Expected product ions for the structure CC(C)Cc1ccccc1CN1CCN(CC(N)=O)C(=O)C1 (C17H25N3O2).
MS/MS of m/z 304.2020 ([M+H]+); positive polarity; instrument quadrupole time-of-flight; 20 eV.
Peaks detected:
mass=105.070;height=100 C8H9+
mass=147.117;height=63 C11H15+
mass=231.186;height=32 C15H23N2+
mass=287.176;height=20 C17H23N2O2+
mass=304.202;height=14 C17H26N3O2+
mass=141.067;height=11 C6H9N2O2+
mass=243.186;height=10 C16H23N2+
mass=119.086;height=6 C9H11+
mass=276.208;height=4 C16H26N3O+
mass=156.077;height=3 C6H10N3O2+
